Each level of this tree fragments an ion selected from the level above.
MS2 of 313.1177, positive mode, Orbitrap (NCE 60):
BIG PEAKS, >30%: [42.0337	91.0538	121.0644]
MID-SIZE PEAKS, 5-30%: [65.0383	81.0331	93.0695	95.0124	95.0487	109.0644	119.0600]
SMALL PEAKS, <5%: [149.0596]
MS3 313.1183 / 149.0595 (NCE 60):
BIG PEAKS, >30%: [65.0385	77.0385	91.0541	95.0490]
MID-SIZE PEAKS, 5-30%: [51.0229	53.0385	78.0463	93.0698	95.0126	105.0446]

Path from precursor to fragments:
C17H17N2O4+, minus C8H8N2O2 gives C9H9O2+
Question: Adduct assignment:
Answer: [M+H]+
Question: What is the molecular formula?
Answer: C17H16N2O4
Question: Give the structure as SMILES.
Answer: Cc1ccccc1OCC(=O)NCc1cc(-c2ccco2)on1
